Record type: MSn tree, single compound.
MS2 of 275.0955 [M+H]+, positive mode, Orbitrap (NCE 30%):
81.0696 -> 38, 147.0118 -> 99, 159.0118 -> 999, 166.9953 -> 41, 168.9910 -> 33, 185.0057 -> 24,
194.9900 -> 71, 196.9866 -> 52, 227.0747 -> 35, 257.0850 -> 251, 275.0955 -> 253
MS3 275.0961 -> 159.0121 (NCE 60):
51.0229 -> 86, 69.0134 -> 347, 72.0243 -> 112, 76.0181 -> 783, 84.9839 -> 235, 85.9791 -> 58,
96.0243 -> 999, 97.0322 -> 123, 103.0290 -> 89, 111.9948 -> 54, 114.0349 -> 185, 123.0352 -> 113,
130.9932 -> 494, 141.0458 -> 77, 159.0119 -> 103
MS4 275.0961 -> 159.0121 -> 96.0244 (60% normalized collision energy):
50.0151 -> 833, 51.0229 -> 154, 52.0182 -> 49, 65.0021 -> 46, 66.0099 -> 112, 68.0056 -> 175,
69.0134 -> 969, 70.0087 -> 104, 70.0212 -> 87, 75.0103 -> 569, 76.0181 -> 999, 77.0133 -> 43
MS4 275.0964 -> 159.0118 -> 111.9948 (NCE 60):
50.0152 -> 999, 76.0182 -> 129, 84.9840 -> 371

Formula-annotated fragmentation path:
C12H17ClFN2O2+ -(C6H12O2)-> C6H5ClFN2+ -(CH2ClN)-> C5H3FN+
C12H17ClFN2O2+ -(C6H12O2)-> C6H5ClFN2+ -(CH2FN)-> C5H3ClN+
Formula: C12H16ClFN2O2
Smiles: n1cc(F)c(NCCC2(O)CCOCC2)c(Cl)c1
